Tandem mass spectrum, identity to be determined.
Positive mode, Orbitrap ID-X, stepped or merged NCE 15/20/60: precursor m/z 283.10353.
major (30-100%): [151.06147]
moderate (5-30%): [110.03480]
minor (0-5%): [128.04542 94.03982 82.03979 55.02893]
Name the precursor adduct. [M+H]+. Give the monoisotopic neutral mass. 282.0964. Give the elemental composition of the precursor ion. C11H15N4O5+. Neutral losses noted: C5H8O4 (an anhydropentose) to 151.06147. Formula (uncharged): C11H14N4O5. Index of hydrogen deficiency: 7. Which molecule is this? 1-Methylinosine. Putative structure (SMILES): Cn1cnc2c(ncn2C2OC(CO)C(O)C2O)c1=O.
